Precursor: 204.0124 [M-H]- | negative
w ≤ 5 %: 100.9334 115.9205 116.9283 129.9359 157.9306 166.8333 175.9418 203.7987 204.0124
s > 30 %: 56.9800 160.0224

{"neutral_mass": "205.0197", "candidate_formulas": "C10H7NO2S (-0.4 ppm), C4H6F3NO5 (-0.6 ppm), C5H8ClN5S (+3.8 ppm), C5H10F3NS2 (-4.9 ppm), C7H5F2NO4 (+4.9 ppm); 6 CHNOPSFCl formulas within 5 ppm", "formula": "C10H7NO2S", "precursor_ion": "C10H6NO2S-", "fragments": "160.0224 C9H6NS-", "neutral_losses": "CO2 (carbon dioxide) to 160.0224", "smiles": "O=C(O)c1cnc(-c2ccccc2)s1", "instrument": "Orbitrap ID-X", "collision_energy": "NCE 20%"}
